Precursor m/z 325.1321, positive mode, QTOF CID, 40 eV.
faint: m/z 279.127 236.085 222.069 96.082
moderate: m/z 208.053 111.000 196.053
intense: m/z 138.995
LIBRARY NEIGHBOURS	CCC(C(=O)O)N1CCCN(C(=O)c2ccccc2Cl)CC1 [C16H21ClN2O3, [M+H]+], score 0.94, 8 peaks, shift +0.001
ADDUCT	[M+H]+
CANDIDATE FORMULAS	C16H21ClN2O3 (+2.3 ppm), C12H14F2N8O (-3.2 ppm), C10H22ClN6O2P (+5.5 ppm), C12H25N2O4PS (-7.5 ppm); 49 CHNOPSFCl formulas within 10 ppm
FORMULA	C16H21ClN2O3
SMILES	CCC(C(=O)O)N1CCCN(C(=O)c2cccc(Cl)c2)CC1
